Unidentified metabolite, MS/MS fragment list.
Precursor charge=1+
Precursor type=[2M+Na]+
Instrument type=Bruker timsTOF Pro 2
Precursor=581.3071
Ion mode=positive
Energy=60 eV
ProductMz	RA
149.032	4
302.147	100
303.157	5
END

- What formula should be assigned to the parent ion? C28H42N6NaO6+
- Calculated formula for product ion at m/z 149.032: C5H6N2NaO2+
- What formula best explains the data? C14H21N3O3
- SMILES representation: O=C(CCNC(=O)c1cc(C)no1)N1CCCCCC1
